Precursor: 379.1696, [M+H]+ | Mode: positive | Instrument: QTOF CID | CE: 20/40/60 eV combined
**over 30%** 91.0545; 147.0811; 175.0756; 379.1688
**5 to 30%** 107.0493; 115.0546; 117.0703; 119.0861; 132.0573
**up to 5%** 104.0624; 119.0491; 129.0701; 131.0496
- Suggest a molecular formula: C19H26N2O4S
- Give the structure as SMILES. COc1ccccc1C1(C(=O)NC2CCN(S(=O)(=O)C3CC3)CC2)CC1
- Assigned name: N-[1-(cyclopropanesulfonyl)piperidin-4-yl]-1-(2-methoxyphenyl)cyclopropane-1-carboxamide
